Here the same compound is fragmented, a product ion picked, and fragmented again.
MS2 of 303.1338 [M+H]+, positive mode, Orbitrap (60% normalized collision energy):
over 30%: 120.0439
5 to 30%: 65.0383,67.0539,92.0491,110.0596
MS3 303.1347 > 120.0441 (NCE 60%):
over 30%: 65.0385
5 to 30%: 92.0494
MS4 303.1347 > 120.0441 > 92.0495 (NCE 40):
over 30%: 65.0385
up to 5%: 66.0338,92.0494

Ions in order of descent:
C16H19N2O4+ -(C9H13NO3)-> C7H6NO+ -(CO)-> C6H6N+
{"formula": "C16H18N2O4", "smiles": "O=C(O)CNC(=O)c1ccc(NC(=O)CC2C=CCC2)cc1"}
